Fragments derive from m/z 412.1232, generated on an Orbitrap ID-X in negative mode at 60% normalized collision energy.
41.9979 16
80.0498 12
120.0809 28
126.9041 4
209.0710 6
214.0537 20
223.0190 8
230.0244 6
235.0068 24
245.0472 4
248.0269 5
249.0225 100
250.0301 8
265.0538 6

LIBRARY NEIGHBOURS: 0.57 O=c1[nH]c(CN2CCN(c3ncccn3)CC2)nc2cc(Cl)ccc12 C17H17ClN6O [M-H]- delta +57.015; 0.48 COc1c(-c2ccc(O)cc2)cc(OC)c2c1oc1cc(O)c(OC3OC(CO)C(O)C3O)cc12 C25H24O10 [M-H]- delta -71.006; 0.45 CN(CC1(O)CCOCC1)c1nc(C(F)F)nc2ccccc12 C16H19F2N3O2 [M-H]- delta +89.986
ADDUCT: [M-H]-
FORMULA: C22H21ClFN3O2
FRAGMENTS: 41.9979 CNO-
DIAGNOSTIC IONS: 41.9979 = cyanate
SMILES: Cc1ccc(C)c(NC(=O)N2CCc3c(c(=O)c4ccc(Cl)c(F)c4n3C)C2)c1
